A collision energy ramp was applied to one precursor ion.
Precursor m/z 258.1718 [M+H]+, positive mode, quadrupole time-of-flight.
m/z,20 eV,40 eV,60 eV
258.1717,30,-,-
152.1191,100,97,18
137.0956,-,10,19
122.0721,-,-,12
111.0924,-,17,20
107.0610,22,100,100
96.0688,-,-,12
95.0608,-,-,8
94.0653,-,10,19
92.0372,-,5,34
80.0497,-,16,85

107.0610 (C6H7N2+) becomes the base peak at high energy, while 152.1191 (C8H14N3+) holds that role at low energy.
Q: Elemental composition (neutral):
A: C14H19N5
Q: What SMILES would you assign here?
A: CCc1cc(N(C)Cc2ccc(N)nc2)nc(C)n1
